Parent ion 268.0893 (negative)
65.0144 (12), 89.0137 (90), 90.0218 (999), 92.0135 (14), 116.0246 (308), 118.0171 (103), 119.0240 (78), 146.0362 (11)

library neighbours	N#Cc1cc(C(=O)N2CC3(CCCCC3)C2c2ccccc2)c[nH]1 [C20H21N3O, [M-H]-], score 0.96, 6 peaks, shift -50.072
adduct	[M-H]-
neutral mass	269.0964
formula	C15H12FN3O
groups	amide, nitrile, benzene ring, aryl fluoride
smiles	N#Cc1cc(C(=O)N2CCC2c2ccccc2F)c[nH]1
instrument	Bruker timsTOF Pro 2
collision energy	60 eV
ccs	173.6
